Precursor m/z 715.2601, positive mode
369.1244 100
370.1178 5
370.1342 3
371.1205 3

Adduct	[2M+Na]+
Formula	C18H22N2O3S
Fragments	369.1244 C18H22N2NaO3S+
Rdbe	9
Instrument	Bruker timsTOF Pro 2
Collision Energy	60 eV
Ccs	260.2
